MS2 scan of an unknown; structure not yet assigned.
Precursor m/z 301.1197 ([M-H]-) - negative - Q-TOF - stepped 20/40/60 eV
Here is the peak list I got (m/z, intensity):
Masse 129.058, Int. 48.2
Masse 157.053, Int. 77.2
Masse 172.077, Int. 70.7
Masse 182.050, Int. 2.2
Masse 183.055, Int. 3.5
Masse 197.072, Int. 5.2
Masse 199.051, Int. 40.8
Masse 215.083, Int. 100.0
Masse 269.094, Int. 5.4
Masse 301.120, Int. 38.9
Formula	C16H18N2O4
Groups	ester; amide; methoxy; benzene ring
Smiles	c1c(OC)cccc1-c1c[nH]cc1C(=O)NCCC(=O)OC
